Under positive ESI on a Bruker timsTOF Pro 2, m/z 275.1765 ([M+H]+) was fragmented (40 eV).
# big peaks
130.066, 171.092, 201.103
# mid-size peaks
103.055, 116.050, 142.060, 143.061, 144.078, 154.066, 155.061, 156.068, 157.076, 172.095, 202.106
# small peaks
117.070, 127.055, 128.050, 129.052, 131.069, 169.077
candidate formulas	C13H23FN2O3 (-0.2 ppm), C9H22N8S (+1.5 ppm), C16H22N2O2 (+4.0 ppm), C11H20F2N6 (-9.2 ppm); 10 CHNOPSFCl formulas within 10 ppm
formula	C16H22N2O2
rdbe	7
groups	alcohol; tertiary amine; nitrile; benzene ring; morpholine
smiles	CC(C)(O)CCN1CCOC(c2cccc(C#N)c2)C1
